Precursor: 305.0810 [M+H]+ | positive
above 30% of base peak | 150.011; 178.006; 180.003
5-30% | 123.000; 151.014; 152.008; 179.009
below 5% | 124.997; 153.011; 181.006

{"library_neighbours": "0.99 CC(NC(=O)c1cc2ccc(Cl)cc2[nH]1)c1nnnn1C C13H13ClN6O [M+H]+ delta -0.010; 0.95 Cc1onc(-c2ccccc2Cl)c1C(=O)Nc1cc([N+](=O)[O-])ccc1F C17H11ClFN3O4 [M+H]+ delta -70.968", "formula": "C14H13ClN4O2", "smiles": "c1(C)noc(C(C)NC(=O)c2[nH]c3ccccc3c2Cl)n1", "name": "3-chloro-N-[1-(3-methyl-1,2,4-oxadiazol-5-yl)ethyl]-1H-indole-2-carboxamide", "instrument": "Bruker timsTOF Pro 2", "collision_energy": "40 eV", "ccs": "167.3"}
